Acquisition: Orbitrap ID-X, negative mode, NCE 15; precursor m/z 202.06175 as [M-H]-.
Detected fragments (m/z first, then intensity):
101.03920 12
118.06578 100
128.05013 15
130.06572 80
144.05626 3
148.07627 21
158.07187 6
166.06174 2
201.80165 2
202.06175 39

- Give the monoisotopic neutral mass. 203.0695
- Formula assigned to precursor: C10H8N3O2-
- Annotated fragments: 158.07187 C9H8N3-; 144.05626 C8H6N3-
- What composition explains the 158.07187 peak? C9H8N3-
- From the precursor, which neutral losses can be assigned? CO2 (carbon dioxide) to 158.07187
- Which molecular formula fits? C10H9N3O2
- What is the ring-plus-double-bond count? 8
- What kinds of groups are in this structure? carboxylic acid; benzene ring
- Inferred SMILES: O=C(O)Cn1cc(-c2ccccc2)nn1
